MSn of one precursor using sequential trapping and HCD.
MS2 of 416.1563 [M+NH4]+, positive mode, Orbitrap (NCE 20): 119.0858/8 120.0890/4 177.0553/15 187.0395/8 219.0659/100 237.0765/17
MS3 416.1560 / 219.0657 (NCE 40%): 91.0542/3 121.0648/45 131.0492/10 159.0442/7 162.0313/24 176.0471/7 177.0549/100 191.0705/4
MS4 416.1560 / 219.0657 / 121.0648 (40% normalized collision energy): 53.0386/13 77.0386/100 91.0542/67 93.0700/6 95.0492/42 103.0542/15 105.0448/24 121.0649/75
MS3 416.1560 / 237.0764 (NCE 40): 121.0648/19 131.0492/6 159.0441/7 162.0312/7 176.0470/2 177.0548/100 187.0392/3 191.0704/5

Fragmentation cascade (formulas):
C18H26NO10+, minus C6H15NO6 gives C12H11O4+, minus C4H2O3 gives C8H9O+
C18H26NO10+, minus C6H13NO5 gives C12H13O5+
1. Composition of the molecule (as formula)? C18H22O10
2. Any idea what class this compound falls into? Organooxygen compounds / Carbohydrates and carbohydrate conjugates
3. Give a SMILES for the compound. COc1c(OC2OC(CO)C(O)C(O)C2O)c(CCC(=O)O)cc2ccoc12
4. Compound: Cnidioside B
